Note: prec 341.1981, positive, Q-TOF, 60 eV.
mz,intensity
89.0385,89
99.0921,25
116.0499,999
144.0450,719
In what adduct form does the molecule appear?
[M+H]+
Determine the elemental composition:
C19H24N4O2
Which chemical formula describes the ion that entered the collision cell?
C19H25N4O2+
Major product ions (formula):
144.0450 C9H6NO+, 116.0499 C8H6N+
Predicted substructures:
amide; tertiary amine; benzene ring; indole; piperazine
Structure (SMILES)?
c1ccc2cc[nH]c2c1C(=O)N1CCN(CCC(=O)NC2CC2)CC1
